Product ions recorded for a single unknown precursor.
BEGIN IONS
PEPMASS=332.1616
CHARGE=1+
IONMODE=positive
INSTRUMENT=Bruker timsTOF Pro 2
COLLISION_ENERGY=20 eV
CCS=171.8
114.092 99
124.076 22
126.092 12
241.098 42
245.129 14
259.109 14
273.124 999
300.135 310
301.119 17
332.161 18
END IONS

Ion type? [M+H]+. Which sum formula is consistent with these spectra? C17H21N3O4. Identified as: 1-[2-(2-cyanophenoxy)acetyl]-2-(methoxymethyl)-N-methylpyrrolidine-2-carboxamide. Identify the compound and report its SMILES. CNC(=O)C1(COC)CCCN1C(=O)COc1ccccc1C#N.
